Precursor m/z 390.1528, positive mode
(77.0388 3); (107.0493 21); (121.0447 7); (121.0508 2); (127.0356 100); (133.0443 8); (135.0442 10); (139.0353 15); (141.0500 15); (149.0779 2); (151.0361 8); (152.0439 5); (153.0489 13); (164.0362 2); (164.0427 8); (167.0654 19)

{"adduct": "[M+H]+", "formula": "C21H21F2NO4", "groups": "carboxylic acid; amide; benzene ring; aryl fluoride", "smiles": "C1COCCC1(C(=O)N(C)Cc1ccc(C(=O)O)cc1)c1ccc(F)cc1F", "instrument": "Bruker timsTOF Pro 2", "collision_energy": "60 eV", "ccs": "188.3"}
